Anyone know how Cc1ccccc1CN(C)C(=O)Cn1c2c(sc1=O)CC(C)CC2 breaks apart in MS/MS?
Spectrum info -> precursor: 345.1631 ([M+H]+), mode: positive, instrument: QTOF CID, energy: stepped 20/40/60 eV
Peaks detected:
- +++ > 30 %: 105.071 [C8H9+]
- ++ 5–30 %: 77.039 [C6H5+]; 79.055 [C6H7+]; 103.055 [C8H7+]; 154.069 [C8H12NS+]; 182.064 [C9H12NOS+]; 210.059 [C10H12NO2S+]
- + ≤ 5 %: 112.022 [C5H6NS+]; 239.085; 345.164 [C19H25N2O2S+]
CCS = 177.4
